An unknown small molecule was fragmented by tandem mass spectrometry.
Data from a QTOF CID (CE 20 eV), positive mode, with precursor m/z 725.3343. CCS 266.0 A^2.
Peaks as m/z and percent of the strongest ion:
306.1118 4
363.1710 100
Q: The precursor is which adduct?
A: [2M+H]+
Q: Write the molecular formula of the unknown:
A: C22H22N2O3
Q: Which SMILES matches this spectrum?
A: Cc1ccc2c(CC(=O)Nc3cccc(C(=O)NC4CC4)c3)coc2c1C
